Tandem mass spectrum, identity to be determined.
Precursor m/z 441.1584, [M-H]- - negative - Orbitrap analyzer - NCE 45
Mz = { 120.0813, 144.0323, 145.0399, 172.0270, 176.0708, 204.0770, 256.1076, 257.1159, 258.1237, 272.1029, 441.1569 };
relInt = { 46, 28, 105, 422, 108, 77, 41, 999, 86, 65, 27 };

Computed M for [M-H]-: 441.1584 + 1.0073 = 442.1657
112 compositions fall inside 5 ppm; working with C22H26N4O4S (-4.1 ppm; RDBE 12).
Which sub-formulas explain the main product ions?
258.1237 C14H16N3O2-, loss of C8H9NO2S
256.1076 C14H14N3O2-, loss of C8H11NO2S
204.0770 C10H10N3O2-, loss of C12H15NO2S
120.0813 C8H10N-, loss of C14H15N3O4S
Hit: N,2-DIMETHYL-N-(4-METHYLPHENYL)-5-[4-(PIPERIDINE-1-CARBONYL)-1H-PYRAZOL-5-YL]FURAN-3-SULFONAMIDE, C22H26N4O4S, Cc1ccc(N(C)S(=O)(=O)c2cc(-c3[nH]ncc3C(=O)N3CCCCC3)oc2C)cc1
